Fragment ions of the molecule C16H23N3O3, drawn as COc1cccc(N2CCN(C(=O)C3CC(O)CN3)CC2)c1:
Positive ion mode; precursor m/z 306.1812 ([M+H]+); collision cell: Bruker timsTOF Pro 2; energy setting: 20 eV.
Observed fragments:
m_z: [193.1345,306.1818,86.0605,288.1710,179.0736,68.0498]
int: [100,84,57,6,5,4]
CCS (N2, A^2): 170.1
